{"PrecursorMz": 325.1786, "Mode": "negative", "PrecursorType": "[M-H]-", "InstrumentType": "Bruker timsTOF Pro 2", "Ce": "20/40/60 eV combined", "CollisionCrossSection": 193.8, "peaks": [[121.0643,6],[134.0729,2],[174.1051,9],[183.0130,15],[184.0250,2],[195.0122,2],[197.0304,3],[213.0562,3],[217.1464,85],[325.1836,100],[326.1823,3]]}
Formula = C17H22N6O
Smiles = C1CC1c1n[nH]c(C2CN(C(=O)Cn3cccn3)CC2C2CC2)n1
